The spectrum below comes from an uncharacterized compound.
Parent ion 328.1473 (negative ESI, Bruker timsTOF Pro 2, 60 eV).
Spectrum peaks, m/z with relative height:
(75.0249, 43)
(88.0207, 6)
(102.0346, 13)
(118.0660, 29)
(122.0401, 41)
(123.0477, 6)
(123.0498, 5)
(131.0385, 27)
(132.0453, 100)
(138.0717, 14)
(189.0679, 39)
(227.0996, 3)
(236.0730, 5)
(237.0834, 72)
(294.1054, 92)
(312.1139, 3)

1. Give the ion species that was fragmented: [M-H]-
2. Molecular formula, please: C18H20FN3O2
3. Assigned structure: CNC(=O)c1ccc(C)c(NC(=O)c2ccc(N(C)C)c(F)c2)c1
